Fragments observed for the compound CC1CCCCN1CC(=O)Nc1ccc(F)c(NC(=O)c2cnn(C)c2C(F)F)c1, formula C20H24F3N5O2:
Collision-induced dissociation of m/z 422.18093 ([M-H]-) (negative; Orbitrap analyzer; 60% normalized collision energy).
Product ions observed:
135.03578	59	C7H4FN2-
151.03049	54
200.02556	40
222.05377	39
223.06165	49
242.06010	56
243.06773	44
249.04082	94
263.07379	42
269.04696	100
272.13976	23	C15H18N3O2-
274.13514	70
